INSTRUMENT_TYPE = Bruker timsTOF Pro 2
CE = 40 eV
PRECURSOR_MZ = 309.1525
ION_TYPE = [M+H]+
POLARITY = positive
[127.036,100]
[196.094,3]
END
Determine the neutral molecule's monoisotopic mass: 308.1449. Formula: C15H18F2N4O. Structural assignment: CN(C)c1noc(CN(Cc2ccc(F)cc2F)C2CC2)n1.
